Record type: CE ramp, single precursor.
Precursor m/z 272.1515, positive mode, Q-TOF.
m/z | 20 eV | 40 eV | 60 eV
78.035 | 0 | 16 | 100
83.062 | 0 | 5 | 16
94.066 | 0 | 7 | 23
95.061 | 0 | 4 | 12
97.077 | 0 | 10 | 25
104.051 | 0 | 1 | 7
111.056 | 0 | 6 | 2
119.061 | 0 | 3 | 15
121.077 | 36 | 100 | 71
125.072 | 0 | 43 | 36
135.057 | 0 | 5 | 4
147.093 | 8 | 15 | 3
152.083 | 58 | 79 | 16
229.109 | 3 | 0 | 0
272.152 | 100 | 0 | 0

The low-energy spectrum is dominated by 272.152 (C14H18N5O+), the high-energy spectrum by 78.035 (C5H4N+).
1. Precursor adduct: [M+H]+
2. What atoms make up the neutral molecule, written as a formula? C14H17N5O
3. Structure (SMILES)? Cn1ccnc(N2CCN(c3ccccn3)CC2)c1=O
